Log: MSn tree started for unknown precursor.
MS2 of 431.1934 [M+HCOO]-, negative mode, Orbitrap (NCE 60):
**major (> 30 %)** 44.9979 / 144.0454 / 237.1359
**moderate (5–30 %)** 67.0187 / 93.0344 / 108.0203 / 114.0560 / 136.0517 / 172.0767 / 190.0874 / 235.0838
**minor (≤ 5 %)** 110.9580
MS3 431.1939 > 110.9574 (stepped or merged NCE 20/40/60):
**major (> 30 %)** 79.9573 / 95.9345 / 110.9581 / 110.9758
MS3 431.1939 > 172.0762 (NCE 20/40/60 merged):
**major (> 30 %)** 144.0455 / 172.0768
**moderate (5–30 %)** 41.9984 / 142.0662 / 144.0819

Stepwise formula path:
C21H27N4O6- -(C10H17N3O5)-> C11H10NO-
Elemental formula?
C20H26N4O4
Translate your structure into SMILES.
CCOc1ccccc1C(=O)N1CCCC1C(=O)Nc1cnn(CCOC)c1
